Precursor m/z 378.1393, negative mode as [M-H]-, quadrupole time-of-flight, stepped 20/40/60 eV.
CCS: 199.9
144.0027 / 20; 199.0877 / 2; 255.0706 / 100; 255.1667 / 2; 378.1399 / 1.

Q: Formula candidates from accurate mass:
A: C19H23ClFN3O2 (+0.8 ppm), C10H26ClN5O8 (-1.1 ppm), C20H18FN5O2 (+5.6 ppm), C16H29NO5S2 (-5.6 ppm); 95 CHNOPSFCl formulas within 10 ppm
Q: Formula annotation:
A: C19H23ClFN3O2
Q: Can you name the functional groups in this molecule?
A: amide, urea, benzene ring, piperidine, aryl fluoride, aryl chloride
Q: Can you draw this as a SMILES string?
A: O=C(Nc1ccc(F)c(Cl)c1)C1CCN(C(=O)NC2CC3CC3C2)CC1
